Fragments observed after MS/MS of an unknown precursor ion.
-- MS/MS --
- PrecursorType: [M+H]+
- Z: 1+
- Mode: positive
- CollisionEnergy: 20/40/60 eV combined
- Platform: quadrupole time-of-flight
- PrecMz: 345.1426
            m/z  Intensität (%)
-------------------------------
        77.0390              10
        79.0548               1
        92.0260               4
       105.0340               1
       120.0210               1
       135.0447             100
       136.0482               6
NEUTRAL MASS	344.1348
PRECURSOR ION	C16H20F3N2O3+
FRAGMENTS	92.0260 C6H4O+, 77.0390 C6H5+
DIAGNOSTIC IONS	77.0390 = phenyl
FORMULA	C16H19F3N2O3
RDBE	7
GROUPS	amide; methoxy; benzene ring; piperidine; trifluoromethyl
SMILES	COc1ccccc1C(=O)N1CC(NC(C)=O)CCC1C(F)(F)F
